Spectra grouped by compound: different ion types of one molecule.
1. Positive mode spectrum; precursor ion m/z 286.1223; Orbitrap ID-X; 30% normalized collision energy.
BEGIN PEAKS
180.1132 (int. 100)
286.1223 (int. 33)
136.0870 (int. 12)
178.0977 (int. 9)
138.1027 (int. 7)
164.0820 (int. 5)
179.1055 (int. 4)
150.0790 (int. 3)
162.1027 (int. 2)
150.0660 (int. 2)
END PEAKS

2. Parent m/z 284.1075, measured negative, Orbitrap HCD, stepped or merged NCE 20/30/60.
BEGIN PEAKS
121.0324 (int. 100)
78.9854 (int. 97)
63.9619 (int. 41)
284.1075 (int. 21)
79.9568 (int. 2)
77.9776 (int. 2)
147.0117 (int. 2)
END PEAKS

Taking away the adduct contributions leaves 285.1150 from 286.1223 as [M+H]+; 285.1148 from 284.1075 as [M-H]-.
Q: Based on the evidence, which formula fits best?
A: C12H19N3O3S
Q: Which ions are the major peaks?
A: from the [M+H]+ precursor, 180.1132 C9H14N3O+; 178.0977 C9H12N3O+; 164.0820 C8H10N3O+; 138.1027 C7H12N3+; 136.0870 C7H10N3+
Q: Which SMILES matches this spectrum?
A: CC(C)S(=O)(=O)CC(=O)Nc1c2c(nn1C)CCC2
